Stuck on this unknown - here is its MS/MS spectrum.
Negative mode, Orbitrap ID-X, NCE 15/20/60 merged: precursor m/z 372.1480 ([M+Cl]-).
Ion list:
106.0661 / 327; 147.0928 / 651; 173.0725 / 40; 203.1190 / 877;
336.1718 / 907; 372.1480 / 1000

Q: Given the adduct [M+Cl]-, what is the neutral mass? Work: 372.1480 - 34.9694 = 337.1786 Da.
15 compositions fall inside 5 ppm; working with C20H23N3O2 (-1.3 ppm; RDBE 11).
Fragment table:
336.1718 C20H22N3O2-, loss of hydrogen chloride (ClH)
203.1190 C12H15N2O-, loss of C8H8ClNO
173.0725 C10H9N2O-, loss of C10H14ClNO
147.0928 C9H11N2-, loss of C11H12ClNO2
106.0661 C7H8N-, loss of C13H15ClN2O2
Cleavage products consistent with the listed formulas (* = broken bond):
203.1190 *Nc1ccc2c(c1)N(C(=O)CC)CCC2
147.0928 *Nc1ccc2c(c1)N(*)CCC2
106.0661 *Nc1cccc(C)c1
Everything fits CCC(=O)N1CCCc2ccc(NC(=O)Nc3cccc(C)c3)cc21, a C20H23N3O2 molecule.
